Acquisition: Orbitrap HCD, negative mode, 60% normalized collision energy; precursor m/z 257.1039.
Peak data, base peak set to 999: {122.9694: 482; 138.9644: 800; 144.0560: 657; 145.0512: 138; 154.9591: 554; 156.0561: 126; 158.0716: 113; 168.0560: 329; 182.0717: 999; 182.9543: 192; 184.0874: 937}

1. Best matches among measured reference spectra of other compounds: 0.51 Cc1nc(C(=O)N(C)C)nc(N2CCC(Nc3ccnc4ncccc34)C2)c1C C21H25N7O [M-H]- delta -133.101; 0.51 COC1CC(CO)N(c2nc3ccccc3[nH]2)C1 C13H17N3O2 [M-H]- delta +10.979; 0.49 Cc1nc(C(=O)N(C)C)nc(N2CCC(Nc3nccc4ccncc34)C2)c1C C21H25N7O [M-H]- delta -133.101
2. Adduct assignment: [M-H]-
3. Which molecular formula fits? C13H14N4O2
4. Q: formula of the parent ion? C13H13N4O2-
5. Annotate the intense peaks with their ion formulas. 184.0874 C11H10N3-, 182.0717 C11H8N3-, 144.0560 C8H6N3-
6. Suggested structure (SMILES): O=C(O)C1CCN(c2ccc3nccnc3n2)CC1
